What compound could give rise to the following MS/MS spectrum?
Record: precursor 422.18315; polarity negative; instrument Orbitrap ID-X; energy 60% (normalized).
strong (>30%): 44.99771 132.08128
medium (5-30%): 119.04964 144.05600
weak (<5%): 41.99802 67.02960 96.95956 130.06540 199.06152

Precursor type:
[M+HCOO]-
MolecularFormula:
C21H23N5O2
Compound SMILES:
C(NC(=O)N1CC(C)OC(c2ccccc2)C1)c1ccc(-n2ccnc2)nc1
